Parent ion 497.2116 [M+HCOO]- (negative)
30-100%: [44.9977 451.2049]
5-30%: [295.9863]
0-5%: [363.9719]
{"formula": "C24H26F2N6O", "smiles": "CC(NC(=O)CCc1ccc(F)c(F)c1)c1cncc(N2CCN(c3ccccn3)CC2)n1", "instrument": "Orbitrap ID-X", "collision_energy": "NCE 20"}
